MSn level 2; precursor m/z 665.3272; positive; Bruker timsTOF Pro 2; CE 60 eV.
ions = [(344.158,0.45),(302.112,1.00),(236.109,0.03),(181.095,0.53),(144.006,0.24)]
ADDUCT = [2M+Na]+
FORMULA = C16H23N3O4
FRAGMENTS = 344.158 C16H23N3NaO4+, 302.112 C13H17N3NaO4+, 181.095 C7H14N2NaO2+, 144.006 C6H3NNaO2+
NAME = 2-(methoxymethyl)-1-[2-(propan-2-yloxy)pyridine-3-carbonyl]pyrrolidine-2-carboxamide
SMILES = COCC1(C(N)=O)CCCN1C(=O)c1cccnc1OC(C)C
